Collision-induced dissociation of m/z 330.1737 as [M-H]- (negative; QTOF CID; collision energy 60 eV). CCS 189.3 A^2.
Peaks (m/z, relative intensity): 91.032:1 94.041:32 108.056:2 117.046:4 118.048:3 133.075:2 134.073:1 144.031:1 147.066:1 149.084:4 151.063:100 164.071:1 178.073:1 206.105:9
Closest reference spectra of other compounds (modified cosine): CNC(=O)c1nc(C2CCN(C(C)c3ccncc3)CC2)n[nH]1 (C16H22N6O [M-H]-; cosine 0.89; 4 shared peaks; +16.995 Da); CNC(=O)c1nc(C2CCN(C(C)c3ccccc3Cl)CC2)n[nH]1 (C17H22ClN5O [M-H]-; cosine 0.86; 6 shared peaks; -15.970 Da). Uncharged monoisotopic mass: 331.1808. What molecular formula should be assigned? C17H22FN5O. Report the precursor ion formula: C17H21FN5O-. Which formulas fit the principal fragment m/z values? 206.105 C9H12N5O-; 151.063 C6H7N4O-; 117.046 C7H5N2-; 94.041 C4H4N3-. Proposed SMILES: CNC(=O)c1nc(C2CCN(C(C)c3ccccc3F)CC2)n[nH]1. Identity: 3-{1-[1-(2-fluorophenyl)ethyl]piperidin-4-yl}-N-methyl-1H-1,2,4-triazole-5-carboxamide.
